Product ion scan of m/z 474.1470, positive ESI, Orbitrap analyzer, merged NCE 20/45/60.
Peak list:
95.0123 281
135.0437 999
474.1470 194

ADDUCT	[M+H]+
CANDIDATE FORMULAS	C19H17F6N7O (-0.3 ppm), C18H27N5O6S2 (-1.2 ppm), C26H23N3O4S (-2.5 ppm), C14H26ClF5N5O3P (+3.2 ppm); 161 CHNOPSFCl formulas within 5 ppm
FORMULA	C26H23N3O4S
FRAGMENTS	135.0437 C8H7O2+, 95.0123 C5H3O2+
DIAGNOSTIC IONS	135.0437 = methylenedioxybenzyl or methoxybenzoyl
SMILES	COc1ccc(C(=O)c2sc(N3CCN(C(=O)c4ccco4)CC3)nc2-c2ccccc2)cc1
